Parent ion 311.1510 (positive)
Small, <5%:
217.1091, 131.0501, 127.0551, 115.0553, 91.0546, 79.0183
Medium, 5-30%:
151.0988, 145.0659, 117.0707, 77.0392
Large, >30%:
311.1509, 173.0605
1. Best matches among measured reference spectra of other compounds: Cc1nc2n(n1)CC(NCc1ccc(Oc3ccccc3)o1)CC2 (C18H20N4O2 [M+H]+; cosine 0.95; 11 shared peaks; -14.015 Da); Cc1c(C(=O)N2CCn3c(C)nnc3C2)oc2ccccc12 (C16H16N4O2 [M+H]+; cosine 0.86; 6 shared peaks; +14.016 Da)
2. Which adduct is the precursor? [M+H]+
3. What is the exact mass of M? 310.1430
4. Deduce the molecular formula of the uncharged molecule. C17H18N4O2
5. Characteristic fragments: 77.0392 = phenyl
6. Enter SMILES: c1ccc(Oc2ccc(CNC3CCc4ncnn4C3)o2)cc1
7. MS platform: Bruker timsTOF Pro 2
8. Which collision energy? stepped 20/40/60 eV
9. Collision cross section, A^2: 163.8
